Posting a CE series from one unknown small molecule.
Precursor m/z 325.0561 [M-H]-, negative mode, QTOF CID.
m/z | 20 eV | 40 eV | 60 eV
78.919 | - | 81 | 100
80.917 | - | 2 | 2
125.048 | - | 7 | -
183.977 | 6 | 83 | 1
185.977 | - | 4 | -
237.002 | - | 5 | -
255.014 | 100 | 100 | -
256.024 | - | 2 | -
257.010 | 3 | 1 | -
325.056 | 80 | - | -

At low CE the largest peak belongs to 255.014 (C10H12BrN2O-); by high CE, 78.919 (Br-) is largest.
Question: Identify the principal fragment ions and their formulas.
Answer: 255.014 C10H12BrN2O-, 183.977 C7H7BrN-, 78.919 Br-
Question: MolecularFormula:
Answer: C14H19BrN2O2
Question: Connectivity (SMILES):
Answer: O=C(CN(C)C(=O)C(C)C)Nc1ccc(Br)cc1C
